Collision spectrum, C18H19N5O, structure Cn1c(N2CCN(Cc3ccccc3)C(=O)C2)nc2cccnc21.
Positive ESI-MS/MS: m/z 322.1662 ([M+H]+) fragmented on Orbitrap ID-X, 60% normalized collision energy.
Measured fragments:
91.0539	100
175.0977	11
161.0820	11
65.0383	2
